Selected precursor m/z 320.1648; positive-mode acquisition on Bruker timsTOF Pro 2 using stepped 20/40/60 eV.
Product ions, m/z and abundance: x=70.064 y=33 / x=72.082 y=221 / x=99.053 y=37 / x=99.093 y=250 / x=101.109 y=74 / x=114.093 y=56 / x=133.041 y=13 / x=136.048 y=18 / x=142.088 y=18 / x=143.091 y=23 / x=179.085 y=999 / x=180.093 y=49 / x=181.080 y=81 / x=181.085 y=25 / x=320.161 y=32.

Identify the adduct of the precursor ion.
[M+H]+
MONOISOTOPIC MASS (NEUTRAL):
319.1566
Determine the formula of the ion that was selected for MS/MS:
C13H26N3O4S+
Identify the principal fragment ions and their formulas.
179.085 C6H15N2O2S+; 114.093 C6H12NO+; 101.109 C5H13N2+; 99.093 C5H11N2+; 72.082 C4H10N+
Any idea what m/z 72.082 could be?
C4H10N+
What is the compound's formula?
C13H25N3O4S
What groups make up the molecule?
amide, sulfonamide
Assigned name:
N-[1-(4-methanesulfonyl-1,4-diazepan-1-yl)-3-methyl-1-oxobutan-2-yl]acetamide
Assigned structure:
CC(=O)NC(C(=O)N1CCCN(S(C)(=O)=O)CC1)C(C)C
